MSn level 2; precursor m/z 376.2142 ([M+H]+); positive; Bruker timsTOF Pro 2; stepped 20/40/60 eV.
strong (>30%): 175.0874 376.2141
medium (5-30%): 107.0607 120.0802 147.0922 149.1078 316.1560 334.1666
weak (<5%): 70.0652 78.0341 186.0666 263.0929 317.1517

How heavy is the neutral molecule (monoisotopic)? 375.2059
Composition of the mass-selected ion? C22H26N5O+
List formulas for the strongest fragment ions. 334.1666 C19H20N5O+, 316.1560 C19H18N5+, 186.0666 C10H8N3O+, 175.0874 C10H11N2O+, 149.1078 C9H13N2+, 147.0922 C9H11N2+, 107.0607 C6H7N2+, 70.0652 C4H8N+
Peak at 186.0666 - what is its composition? C10H8N3O+
So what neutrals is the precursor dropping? C3H6 (propene) to 334.1666
Which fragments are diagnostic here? 70.0652 = pyrrolinium (proline/pyrrolidine immonium)
Which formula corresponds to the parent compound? C22H25N5O
Rings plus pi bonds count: 13
Notes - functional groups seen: amide; aniline nitrogen; benzene ring; pyridine; pyrrolidine; pyrazole
In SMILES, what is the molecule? CC(C)n1nc(-c2ccccc2)cc1NC(=O)c1ccc(N2CCCC2)nc1
